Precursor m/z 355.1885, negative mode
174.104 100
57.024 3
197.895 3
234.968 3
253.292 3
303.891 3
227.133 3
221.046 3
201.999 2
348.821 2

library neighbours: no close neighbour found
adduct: [M-H]-
neutral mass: 356.1961
candidate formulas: C18H24N6O2 (-0.8 ppm), C12H29ClN6O4 (+5.3 ppm), C16H31F2O4P (+8.3 ppm); 46 CHNOPSFCl formulas within 10 ppm
formula: C18H24N6O2
fragments: 174.104 C10H12N3-
groups: amide; methoxy; pyrrolidine; pyrimidine
smiles: COc1ncc(C(=O)N2CC(c3nc(C(C)C)n[nH]3)C(C3CC3)C2)cn1
instrument: Bruker timsTOF Pro 2
collision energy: 60 eV
ccs: 202.7
